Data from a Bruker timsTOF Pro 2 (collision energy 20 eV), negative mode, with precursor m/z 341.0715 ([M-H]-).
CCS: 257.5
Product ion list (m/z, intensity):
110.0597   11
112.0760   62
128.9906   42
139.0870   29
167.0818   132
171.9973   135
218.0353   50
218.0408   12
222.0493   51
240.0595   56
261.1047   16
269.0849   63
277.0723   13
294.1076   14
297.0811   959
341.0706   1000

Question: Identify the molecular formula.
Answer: C15H16ClFN2O4
Question: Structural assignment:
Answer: c1(F)cc(Cl)cc(C(=O)N2CC(C(=O)NC)CCC2C(=O)O)c1
